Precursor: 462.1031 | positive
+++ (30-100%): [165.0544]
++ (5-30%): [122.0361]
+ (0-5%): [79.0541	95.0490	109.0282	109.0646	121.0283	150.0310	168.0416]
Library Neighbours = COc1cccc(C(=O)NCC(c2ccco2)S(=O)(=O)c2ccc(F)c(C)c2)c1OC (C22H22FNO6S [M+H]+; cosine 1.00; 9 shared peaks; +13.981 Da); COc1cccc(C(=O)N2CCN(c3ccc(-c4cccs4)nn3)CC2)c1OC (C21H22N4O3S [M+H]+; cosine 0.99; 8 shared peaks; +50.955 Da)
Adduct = [M+H]+
Neutral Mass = 461.0967
Formula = C22H23NO6S2
Smiles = COc1ccc(S(=O)(=O)C(CNC(=O)c2cccc(OC)c2OC)c2cccs2)cc1
Instrument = Orbitrap ID-X
Collision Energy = 60% (normalized)
